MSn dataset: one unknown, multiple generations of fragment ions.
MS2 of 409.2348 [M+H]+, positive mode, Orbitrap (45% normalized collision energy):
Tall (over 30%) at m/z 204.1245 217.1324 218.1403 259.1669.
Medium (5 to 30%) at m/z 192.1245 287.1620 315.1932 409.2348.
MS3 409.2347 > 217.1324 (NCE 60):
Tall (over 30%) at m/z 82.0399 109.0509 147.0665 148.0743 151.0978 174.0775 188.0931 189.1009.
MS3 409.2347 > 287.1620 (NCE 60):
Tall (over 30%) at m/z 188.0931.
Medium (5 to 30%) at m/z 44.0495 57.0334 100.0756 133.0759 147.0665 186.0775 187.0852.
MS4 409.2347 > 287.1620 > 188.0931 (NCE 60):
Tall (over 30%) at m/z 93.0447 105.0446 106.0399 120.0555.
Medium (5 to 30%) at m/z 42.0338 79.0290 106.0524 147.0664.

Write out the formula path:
C22H29N6O2+ -(C9H12N4O)-> C13H17N2O+
C22H29N6O2+ -(C8H10O)-> C14H19N6O+ -(C5H9NO)-> C9H10N5+
1. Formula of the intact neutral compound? C22H28N6O2
2. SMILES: CCCc1cc(N2CCN(C(=O)C(C)Oc3ccccc3)CC2)nc2nnc(C)n12
3. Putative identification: 1-(4-{3-METHYL-5-PROPYL-[1,2,4]TRIAZOLO[4,3-A]PYRIMIDIN-7-YL}PIPERAZIN-1-YL)-2-PHENOXYPROPAN-1-ONE
